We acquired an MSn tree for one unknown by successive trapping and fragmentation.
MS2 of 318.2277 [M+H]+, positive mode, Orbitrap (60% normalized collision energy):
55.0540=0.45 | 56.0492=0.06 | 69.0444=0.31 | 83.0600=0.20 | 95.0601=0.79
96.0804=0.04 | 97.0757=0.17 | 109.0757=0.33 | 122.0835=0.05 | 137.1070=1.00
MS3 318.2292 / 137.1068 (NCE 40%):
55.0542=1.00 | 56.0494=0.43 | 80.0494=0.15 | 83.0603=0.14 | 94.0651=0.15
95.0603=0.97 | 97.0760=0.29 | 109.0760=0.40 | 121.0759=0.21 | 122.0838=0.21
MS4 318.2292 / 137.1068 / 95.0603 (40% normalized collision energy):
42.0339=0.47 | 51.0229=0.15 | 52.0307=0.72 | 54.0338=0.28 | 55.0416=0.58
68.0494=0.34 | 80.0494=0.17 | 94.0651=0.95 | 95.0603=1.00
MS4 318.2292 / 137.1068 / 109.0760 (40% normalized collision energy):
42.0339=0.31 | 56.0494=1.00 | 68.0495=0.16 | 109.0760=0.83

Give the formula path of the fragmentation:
C17H28N5O+, minus C9H15N3O gives C8H13N2+, minus C3H6 gives C5H7N2+
C17H28N5O+, minus C9H15N3O gives C8H13N2+, minus C2H4 gives C6H9N2+
{"formula": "C17H27N5O", "smiles": "CC(C)c1cnn(C)c1CNC1CC(Cn2ccnc2)CC1O"}
